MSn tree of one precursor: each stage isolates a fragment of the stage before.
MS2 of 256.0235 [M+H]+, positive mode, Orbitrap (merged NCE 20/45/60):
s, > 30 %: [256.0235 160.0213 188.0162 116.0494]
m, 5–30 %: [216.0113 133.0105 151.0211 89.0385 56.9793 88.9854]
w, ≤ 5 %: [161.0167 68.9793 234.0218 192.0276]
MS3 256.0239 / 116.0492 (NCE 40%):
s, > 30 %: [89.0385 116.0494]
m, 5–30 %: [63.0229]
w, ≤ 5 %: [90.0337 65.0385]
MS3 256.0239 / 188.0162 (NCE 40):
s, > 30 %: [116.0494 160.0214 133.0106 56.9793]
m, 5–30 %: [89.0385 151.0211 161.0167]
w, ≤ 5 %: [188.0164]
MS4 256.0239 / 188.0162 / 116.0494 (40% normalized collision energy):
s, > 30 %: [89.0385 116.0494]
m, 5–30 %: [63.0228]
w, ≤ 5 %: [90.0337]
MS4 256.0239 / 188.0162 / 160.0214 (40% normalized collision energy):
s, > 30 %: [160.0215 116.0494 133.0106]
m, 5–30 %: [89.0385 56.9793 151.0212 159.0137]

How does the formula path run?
C11H8F2NO2S+, minus CH2F2O gives C10H6NOS+, minus CO gives C9H6NS+
Formula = C11H7F2NO2S
Name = 4-(difluoromethyl)-2-phenyl-1,3-thiazole-5-carboxylic acid
Smiles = O=C(O)c1sc(-c2ccccc2)nc1C(F)F
